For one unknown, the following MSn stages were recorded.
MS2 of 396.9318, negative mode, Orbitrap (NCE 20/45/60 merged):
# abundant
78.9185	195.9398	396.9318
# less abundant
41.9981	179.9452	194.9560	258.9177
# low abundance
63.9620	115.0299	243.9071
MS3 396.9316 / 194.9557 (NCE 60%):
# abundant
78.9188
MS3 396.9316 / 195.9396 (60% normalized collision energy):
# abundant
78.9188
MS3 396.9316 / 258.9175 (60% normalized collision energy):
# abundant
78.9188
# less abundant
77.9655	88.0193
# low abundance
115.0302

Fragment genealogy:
C14H10BrN2O3S2-, minus C7H6OS gives C7H4BrN2O2S-
adduct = [M-H]-
formula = C14H11BrN2O3S2
smiles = Cc1sccc1CC(=O)NS(=O)(=O)c1cc(Br)cc(C#N)c1
